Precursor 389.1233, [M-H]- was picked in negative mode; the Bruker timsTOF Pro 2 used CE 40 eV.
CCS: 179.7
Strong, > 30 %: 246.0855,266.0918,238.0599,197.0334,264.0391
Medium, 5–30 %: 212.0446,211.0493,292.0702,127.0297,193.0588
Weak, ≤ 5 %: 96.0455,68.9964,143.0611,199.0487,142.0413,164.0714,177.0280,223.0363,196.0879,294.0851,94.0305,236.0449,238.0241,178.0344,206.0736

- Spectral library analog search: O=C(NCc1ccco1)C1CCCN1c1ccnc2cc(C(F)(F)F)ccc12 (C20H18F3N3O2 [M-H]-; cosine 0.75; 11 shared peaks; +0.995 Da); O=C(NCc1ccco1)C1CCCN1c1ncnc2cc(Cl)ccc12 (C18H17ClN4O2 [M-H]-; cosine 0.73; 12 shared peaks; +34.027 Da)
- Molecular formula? C19H17F3N4O2
- Assigned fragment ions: 266.0918 C13H11F3N3-, 264.0391 C12H5F3N3O-, 238.0599 C11H7F3N3-, 212.0446 C9H5F3N3-, 197.0334 C9H4F3N2-
- Which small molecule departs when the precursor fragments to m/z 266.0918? C6H5NO2
- What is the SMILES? O=C(NCc1ccco1)C1CCCN1c1nc(C(F)(F)F)nc2ccccc12
